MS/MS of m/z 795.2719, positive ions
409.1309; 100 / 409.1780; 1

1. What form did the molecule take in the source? [2M+Na]+
2. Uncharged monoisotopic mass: 386.1413
3. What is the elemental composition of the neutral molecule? C19H22N4O3S
4. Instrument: Bruker timsTOF Pro 2
5. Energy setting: 20/40/60 eV combined
6. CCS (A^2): 262.4
